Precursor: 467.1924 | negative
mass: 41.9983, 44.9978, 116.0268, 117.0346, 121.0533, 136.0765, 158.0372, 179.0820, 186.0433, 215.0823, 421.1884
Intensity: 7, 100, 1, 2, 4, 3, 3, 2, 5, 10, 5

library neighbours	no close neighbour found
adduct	[M+HCOO]-
formula	C23H26N4O4
fragments	421.1884 C23H25N4O4-, 215.0823 C12H11N2O2-, 186.0433 C10H6N2O2-, 121.0533 C7H7NO-, 41.9983 CNO-
neutral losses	CH2O2 (formic acid from the adduct) to 421.1884
rdbe	13
smiles	CCOc1ccc(-c2ccc(=O)n(CCNC(=O)Nc3cc(C)ccc3OC)n2)cc1
instrument	Orbitrap ID-X, MSn scans merged into one pseudo-MS2
collision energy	stepped or merged NCE 15/20/40/60
